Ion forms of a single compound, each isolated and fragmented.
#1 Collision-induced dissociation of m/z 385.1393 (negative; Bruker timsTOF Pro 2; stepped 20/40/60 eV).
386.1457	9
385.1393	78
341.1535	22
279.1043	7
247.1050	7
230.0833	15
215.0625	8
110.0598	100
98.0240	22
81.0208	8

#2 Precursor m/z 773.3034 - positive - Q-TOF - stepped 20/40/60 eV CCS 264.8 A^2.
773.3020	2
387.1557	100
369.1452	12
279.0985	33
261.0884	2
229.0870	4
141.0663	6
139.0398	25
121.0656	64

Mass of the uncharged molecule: 386.1466 from 385.1393 as [M-H]-; 386.1481 from 773.3034 as [2M+H]+.
1. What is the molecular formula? C20H22N2O6
2. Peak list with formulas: from the [M-H]- precursor, 341.1535 C19H21N2O4-; 230.0833 C13H12NO3-; 110.0598 C6H8NO-; 98.0240 C4H4NO2-
3. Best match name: 5-[({1-[(4-methoxyphenyl)methyl]-5-oxopyrrolidin-3-yl}formamido)methyl]-2-methylfuran-3-carboxylic acid
4. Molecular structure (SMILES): COc1ccc(CN2CC(C(=O)NCc3cc(C(=O)O)c(C)o3)CC2=O)cc1
